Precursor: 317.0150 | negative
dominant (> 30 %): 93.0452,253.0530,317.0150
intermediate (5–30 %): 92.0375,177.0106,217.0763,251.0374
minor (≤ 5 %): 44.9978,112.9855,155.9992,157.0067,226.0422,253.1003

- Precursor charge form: [M-H]-
- What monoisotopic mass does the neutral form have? 318.0230
- Possible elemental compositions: C11H9F3N4S2 (+0.6 ppm), C12H9ClF2N2O4 (+1.2 ppm), C13H4F6N2O (-1.6 ppm), C10H11ClF4N2OS (+1.9 ppm), C15H11ClN2O2S (-2.2 ppm); 46 CHNOPSFCl formulas within 5 ppm
- Formula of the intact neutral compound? C15H11ClN2O2S
- Fragment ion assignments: 155.9992 C5H4N2O2S-, 93.0452 C5H5N2-, 92.0375 C5H4N2-
- Moieties: sulfonamide, benzene ring, pyridine, aryl chloride
- Deduced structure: O=S(=O)(Nc1cccnc1)c1ccc(Cl)c2ccccc12
- MS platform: Orbitrap ID-X
- Collision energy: NCE 45%
